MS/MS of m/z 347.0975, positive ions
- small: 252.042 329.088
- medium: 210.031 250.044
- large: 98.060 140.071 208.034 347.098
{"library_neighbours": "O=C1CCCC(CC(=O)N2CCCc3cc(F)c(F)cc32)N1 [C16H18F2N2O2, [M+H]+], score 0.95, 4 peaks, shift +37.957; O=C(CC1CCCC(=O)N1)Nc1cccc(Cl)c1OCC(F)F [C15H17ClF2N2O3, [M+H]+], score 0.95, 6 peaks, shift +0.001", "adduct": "[M+H]+", "candidate_formulas": "C10H14F4N4O5 (+0.6 ppm), C15H17ClF2N2O3 (+1.9 ppm), C15H14N4O6 (-3.2 ppm), C19H14N4OS (+4.0 ppm), C17H16FN2O3P (+5.7 ppm); 101 CHNOPSFCl formulas within 10 ppm", "formula": "C15H17ClF2N2O3", "fragments": "250.044 C10H11ClF2NO2+; 208.034 C8H9ClF2NO+; 98.060 C5H8NO+", "smiles": "O=C(CC1CCCC(=O)N1)Nc1ccc(Cl)cc1OCC(F)F", "instrument": "Bruker timsTOF Pro 2", "collision_energy": "20 eV", "ccs": "181.1"}
